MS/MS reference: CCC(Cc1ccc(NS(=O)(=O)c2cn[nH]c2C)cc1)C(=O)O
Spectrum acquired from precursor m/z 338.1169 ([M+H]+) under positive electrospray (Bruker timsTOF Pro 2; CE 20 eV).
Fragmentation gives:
TALL: m/z 250.065
MEDIUM: m/z 252.063, 292.112, 320.107
SHORT: m/z 146.097
CCS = 173.3
